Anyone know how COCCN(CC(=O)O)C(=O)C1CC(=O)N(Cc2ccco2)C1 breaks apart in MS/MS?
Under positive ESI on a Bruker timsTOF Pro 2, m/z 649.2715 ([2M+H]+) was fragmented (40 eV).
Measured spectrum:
325.140 | 196;
257.114 | 999;
229.118 | 70;
228.088 | 336;
216.088 | 53;
134.081 | 28;
88.076 | 32;
81.034 | 325
Ion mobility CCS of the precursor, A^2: 242.6
